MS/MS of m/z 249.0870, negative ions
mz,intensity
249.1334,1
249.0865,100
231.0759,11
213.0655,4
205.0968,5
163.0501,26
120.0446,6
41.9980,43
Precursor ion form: [M-H]-. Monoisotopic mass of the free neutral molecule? 250.0954. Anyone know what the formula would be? C12H14N2O4. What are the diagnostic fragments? 41.9980 = cyanate. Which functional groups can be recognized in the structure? carboxylic acid; amide; benzene ring. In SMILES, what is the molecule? NC(=O)c1cccc(C(=O)NCCCC(=O)O)c1. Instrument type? Orbitrap ID-X. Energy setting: stepped or merged NCE 20/30/60.
